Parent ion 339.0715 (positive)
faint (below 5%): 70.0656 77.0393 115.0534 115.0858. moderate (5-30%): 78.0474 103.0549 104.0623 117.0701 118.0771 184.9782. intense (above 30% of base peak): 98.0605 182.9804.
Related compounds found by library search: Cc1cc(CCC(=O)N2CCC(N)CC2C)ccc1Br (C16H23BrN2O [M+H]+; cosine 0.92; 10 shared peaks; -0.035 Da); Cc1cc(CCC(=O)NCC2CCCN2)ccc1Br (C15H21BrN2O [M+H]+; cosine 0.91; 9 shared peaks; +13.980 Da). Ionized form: [M+H]+. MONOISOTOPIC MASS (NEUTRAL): 338.0630. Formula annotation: C15H19BrN2O2. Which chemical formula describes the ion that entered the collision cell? C15H20BrN2O2+. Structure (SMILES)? Cc1cc(CCC(=O)NC2CCC(=O)NC2)ccc1Br. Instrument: Bruker timsTOF Pro 2. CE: 60 eV. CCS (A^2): 237.4.
